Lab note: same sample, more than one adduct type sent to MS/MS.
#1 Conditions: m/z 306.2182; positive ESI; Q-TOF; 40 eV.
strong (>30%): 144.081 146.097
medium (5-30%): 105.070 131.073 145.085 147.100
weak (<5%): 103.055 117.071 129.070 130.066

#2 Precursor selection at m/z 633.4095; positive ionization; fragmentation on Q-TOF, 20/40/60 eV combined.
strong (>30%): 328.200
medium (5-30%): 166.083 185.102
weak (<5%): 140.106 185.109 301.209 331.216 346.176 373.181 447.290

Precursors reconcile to 305.2109 from 306.2182 as [M+H]+, 305.2101 from 633.4095 as [2M+Na]+.
Formula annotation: C17H27N3O2. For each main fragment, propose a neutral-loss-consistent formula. from the [M+H]+ precursor, 146.097 C10H12N+, 144.081 C10H10N+, 131.073 C9H9N+, 130.066 C9H8N+, 105.070 C8H9+. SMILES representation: CCCC(CCO)NC(=O)NC1CN(C)Cc2ccccc21. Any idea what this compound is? 3-(1-hydroxyhexan-3-yl)-1-(2-methyl-1,2,3,4-tetrahydroisoquinolin-4-yl)urea.
